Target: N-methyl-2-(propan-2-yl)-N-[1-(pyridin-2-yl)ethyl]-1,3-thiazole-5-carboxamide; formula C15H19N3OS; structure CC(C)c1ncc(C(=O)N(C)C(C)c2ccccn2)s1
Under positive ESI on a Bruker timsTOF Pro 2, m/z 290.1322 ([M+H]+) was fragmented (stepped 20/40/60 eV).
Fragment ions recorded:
strong (>30%): 106.0652 [C7H8N+] 126.0374 [C6H8NS+]
medium (5-30%): 78.0344 [C5H4N+] 83.9907 [C3H2NS+] 128.0530 [C6H10NS+] 154.0324 [C7H8NOS+] 163.0870 [C9H11N2O+] 185.0746 [C8H13N2OS+] 290.1327 [C15H20N3OS+]
weak (<5%): 113.0298 [C5H7NS+]
Ion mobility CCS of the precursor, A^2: 170.9
